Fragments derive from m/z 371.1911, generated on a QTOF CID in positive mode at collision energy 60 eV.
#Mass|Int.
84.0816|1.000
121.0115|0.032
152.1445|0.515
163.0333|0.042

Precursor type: [M+H]+. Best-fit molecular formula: C20H26N4OS. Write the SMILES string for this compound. O=C(NCc1nnc(-c2ccccc2)s1)C1CCCCN1C1CCCC1.
